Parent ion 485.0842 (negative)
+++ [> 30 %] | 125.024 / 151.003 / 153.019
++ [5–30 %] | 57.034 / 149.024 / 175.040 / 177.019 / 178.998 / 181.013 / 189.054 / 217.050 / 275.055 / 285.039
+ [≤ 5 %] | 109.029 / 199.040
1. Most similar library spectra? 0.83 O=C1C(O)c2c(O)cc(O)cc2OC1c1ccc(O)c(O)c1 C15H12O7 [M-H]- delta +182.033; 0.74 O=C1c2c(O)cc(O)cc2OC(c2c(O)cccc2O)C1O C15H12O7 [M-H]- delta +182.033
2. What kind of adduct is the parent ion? [M+Cl]-
3. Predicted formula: C21H22O11
4. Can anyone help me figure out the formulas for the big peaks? 275.055 C14H11O6-, 217.050 C12H9O4-, 181.013 C8H5O5-, 178.998 C8H3O5-, 175.040 C10H7O3-, 153.019 C7H5O4-, 151.003 C7H3O4-, 125.024 C6H5O3-
5. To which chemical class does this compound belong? Flavonoid glycosides
6. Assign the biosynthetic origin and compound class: Shikimates and Phenylpropanoids > Flavonoids > Dihydroflavonols
7. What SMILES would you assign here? CC1OC(Oc2cc(O)c3c(c2)OC(c2ccc(O)c(O)c2)C(O)C3=O)C(O)C(O)C1O
8. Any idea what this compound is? Taxifolin 7-O-rhamnoside
9. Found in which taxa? Hypericum japonicum
10. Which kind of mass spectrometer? Orbitrap ID-X
11. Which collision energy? 60% (normalized)
